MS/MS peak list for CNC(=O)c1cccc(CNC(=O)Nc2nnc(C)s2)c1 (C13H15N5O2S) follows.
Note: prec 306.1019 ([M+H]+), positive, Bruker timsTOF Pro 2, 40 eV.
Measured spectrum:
peak(75.0010, 21)
peak(89.0387, 5) <C7H5+>
peak(91.0546, 3) <C7H7+>
peak(99.0012, 9) <C3H3N2S+>
peak(116.0282, 100) <C3H6N3S+>
peak(119.0498, 9) <C8H7O+>
peak(132.0450, 3) <C8H6NO+>
peak(134.0605, 3) <C8H8NO+>
peak(148.0761, 11) <C9H10NO+>
peak(160.0394, 21) <C9H6NO2+>
peak(191.0821, 6) <C10H11N2O2+>
CCS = 164.8
